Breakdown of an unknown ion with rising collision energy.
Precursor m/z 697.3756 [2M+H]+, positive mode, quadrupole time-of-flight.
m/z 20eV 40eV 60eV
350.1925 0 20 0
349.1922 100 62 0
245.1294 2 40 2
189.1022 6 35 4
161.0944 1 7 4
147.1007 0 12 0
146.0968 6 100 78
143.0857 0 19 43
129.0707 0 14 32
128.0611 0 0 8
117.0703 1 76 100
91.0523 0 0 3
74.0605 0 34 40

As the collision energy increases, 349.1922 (C22H25N2O2+) gives way to 117.0703 (C9H9+) as the dominant ion.
- Top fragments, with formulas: 349.1922 C22H25N2O2+; 245.1294 C14H17N2O2+; 189.1022 C11H13N2O+; 146.0968 C10H12N+; 143.0857 C11H11+; 129.0707 C10H9+; 117.0703 C9H9+; 74.0605 C3H8NO+
- Which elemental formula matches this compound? C22H24N2O2
- Annotation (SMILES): O=C(NC1CCOC(c2ccccc2)C1)NC1C2Cc3ccccc3C21
